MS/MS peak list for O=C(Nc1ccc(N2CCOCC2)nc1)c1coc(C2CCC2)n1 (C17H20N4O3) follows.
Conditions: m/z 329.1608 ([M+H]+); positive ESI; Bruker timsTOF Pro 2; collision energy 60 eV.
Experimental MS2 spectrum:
|Product m/z|Abundance %|
|:-:|:-:|
|91.0292|3|
|96.0446|22|
|119.0243|21|
|119.0611|2|
|122.0241|10|
|134.0718|4|
|135.0557|8|
|136.0514|4|
|148.0507|3|
|148.0878|4|
|160.0510|15|
|162.0668|100|
|174.0669|3|
|188.0824|7|
|206.0929|22|
|255.0879|3|
Ion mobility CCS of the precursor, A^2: 188.0
